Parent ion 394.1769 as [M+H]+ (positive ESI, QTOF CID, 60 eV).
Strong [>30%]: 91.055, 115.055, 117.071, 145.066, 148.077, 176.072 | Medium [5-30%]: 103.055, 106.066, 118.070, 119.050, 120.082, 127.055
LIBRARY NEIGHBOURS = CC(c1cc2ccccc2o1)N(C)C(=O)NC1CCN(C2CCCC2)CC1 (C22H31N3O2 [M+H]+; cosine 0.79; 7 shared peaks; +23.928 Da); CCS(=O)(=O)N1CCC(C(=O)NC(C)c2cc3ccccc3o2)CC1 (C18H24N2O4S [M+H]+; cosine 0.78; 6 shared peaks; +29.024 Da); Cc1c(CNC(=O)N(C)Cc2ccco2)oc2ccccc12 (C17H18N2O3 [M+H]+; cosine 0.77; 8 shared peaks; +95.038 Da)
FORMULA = C22H23N3O4
DIAGNOSTIC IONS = 91.055 = benzyl/tropylium
NAME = 3-[1-(1-benzofuran-2-yl)ethyl]-3-methyl-1-[1-(3-oxo-3,4-dihydro-2H-1,4-benzoxazin-6-yl)ethyl]urea
SMILES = CC(NC(=O)N(C)C(C)c1cc2ccccc2o1)c1ccc2c(c1)NC(=O)CO2
